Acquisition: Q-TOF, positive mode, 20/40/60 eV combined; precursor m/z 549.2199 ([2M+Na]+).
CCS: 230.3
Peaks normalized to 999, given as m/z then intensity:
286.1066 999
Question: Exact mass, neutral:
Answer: 263.1158
Question: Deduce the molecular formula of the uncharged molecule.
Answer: C14H17NO4
